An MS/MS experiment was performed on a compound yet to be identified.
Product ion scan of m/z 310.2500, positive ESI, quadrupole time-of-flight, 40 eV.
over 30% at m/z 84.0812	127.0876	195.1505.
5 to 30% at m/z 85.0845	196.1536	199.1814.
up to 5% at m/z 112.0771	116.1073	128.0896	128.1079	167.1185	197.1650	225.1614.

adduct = [M+H]+
formula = C17H31N3O2
smiles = CC1CN(CC2CCCN2C(=O)NCC2CCC2)CC(C)O1
name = N-(cyclobutylmethyl)-2-[(2,6-dimethylmorpholin-4-yl)methyl]pyrrolidine-1-carboxamide
